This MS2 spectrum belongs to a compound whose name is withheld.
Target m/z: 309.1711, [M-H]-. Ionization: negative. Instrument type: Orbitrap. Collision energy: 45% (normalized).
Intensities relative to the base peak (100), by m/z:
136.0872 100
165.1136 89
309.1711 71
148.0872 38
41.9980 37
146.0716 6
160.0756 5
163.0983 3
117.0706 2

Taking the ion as [M-H]-, the neutral mass is 309.1711 + 1.0073 = 310.1784 Da.
12 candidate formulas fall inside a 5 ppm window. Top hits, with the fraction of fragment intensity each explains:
C13H22F4N4 +1.0 ppm, 67%
C10H26N6O3S -1.1 ppm, 13%
C11H19FN10 +1.8 ppm, 85%
C8H20F2N10O -1.9 ppm, 82%
C18H22N4O -3.2 ppm, 100%
Only C18H22N4O explains m/z 41.9980, assigning it to CNO-; C11H19FN10 does not.
Looks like C18H22N4O is the answer: fragments fit, -3.2 ppm, RDBE 10.
Interpreting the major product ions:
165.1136 C8H13N4-, loss of C10H8O
163.0983 C8H11N4-, loss of C10H10O
148.0872 C8H10N3-, loss of C10H11NO
146.0716 C8H8N3-, loss of C10H13NO
136.0872 C7H10N3-, loss of C11H11NO
41.9980 CNO-, loss of C17H21N3; cyanate
Substructures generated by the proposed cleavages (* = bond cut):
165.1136 *N1CCC(c2n[nH]c(C)n2)CC1
163.0983 *N1CCC(c2n[nH]c(C)n2)CC1
148.0872 *CCC(CC*)c1n[nH]c(C)n1
Verdict: Cc1nc(C2CCN(C(=O)C3(c4ccccc4)CC3)CC2)n[nH]1 (formula C18H22N4O).
